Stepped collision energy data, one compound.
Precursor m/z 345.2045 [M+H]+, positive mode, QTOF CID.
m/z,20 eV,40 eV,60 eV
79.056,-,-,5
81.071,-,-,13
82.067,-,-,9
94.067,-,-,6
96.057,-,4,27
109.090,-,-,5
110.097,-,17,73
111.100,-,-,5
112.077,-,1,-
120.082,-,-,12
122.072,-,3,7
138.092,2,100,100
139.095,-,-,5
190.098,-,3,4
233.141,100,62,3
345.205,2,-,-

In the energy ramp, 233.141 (C12H17N4O+) starts as the base peak and 138.092 (C8H12NO+) ends as it.
Formula: C17H24N6O2
Smiles: CCCc1noc(C(C)N2CCC(C(=O)Nc3ncccn3)CC2)n1
